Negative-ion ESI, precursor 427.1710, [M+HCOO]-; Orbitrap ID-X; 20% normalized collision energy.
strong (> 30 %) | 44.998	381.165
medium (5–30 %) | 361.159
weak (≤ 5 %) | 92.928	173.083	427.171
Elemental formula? C17H21F3N6O. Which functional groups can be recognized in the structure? tertiary amine, urea, pyridine, pyrrolidine, imidazole, trifluoromethyl. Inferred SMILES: C(N1CCC(CNC(=O)NCc2ccnc(-n3ccnc3)c2)C1)C(F)(F)F.
